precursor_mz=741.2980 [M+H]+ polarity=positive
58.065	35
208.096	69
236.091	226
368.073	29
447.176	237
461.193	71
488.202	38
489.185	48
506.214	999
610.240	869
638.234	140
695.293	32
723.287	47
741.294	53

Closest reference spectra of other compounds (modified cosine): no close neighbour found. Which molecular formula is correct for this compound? C37H48N4O8S2. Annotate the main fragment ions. 610.240 C32H40N3O5S2+; 506.214 C25H36N3O4S2+; 236.091 C12H14NO4+. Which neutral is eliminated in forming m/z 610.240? C5H9NO3. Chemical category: Amino acids, peptides, and analogues. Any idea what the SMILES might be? CCCCC1(CCCC)CN(c2ccccc2)c2cc(SC)c(OCC(=O)NC(C(=O)NC(CC)C(=O)O)c3ccc(O)cc3)cc2S(=O)(=O)N1. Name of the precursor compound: Odevixibat. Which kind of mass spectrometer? Orbitrap ID-X. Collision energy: NCE 15%.
